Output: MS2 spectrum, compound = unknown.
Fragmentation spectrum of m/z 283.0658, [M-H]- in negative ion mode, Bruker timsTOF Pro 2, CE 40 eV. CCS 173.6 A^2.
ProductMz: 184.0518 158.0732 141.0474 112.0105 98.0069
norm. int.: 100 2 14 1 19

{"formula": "C14H12N4OS", "rdbe": "11", "smiles": "Cc1nc(C(=O)Nc2cccc(-c3ncc[nH]3)c2)cs1"}
